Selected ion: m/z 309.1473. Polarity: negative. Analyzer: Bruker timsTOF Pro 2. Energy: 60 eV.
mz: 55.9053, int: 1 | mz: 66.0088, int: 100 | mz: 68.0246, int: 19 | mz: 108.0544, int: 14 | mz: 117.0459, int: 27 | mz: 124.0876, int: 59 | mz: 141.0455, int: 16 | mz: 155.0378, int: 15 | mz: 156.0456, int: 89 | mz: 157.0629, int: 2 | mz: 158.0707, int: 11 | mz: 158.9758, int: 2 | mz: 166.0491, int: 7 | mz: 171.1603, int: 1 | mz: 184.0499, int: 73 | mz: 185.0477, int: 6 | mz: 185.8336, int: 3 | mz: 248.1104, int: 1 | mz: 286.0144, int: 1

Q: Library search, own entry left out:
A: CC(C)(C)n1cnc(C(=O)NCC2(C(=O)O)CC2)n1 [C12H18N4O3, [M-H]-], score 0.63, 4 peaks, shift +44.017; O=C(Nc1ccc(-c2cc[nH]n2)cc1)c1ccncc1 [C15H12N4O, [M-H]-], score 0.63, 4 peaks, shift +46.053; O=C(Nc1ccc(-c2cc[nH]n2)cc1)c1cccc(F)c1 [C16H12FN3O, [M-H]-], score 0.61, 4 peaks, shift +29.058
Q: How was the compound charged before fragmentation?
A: [M-H]-
Q: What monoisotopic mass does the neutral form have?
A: 310.1542
Q: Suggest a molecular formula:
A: C16H18N6O
Q: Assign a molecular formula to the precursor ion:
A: C16H17N6O-
Q: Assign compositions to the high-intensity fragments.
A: 185.0477 C9H5N4O-; 184.0499 C10H6N3O-; 158.0707 C9H8N3-; 155.0378 C8H3N4-; 141.0455 C9H5N2-; 124.0876 C6H10N3-; 68.0246 C2H2N3-; 66.0088 C2N3-
Q: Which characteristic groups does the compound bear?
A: amide; benzene ring; pyrazole
Q: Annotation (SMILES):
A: CC(C)(C)n1cnc(C(=O)Nc2ccccc2-c2cc[nH]n2)n1
